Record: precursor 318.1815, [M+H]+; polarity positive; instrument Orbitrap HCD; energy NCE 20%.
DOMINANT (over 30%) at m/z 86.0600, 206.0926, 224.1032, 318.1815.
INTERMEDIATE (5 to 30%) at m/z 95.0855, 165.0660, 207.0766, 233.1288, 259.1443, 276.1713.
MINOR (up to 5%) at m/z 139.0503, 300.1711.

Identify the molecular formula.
C17H23N3O3
Identify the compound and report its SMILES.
CC(=O)N1CCN(c2cccc(C(=O)O)n2)CC12CCCCC2
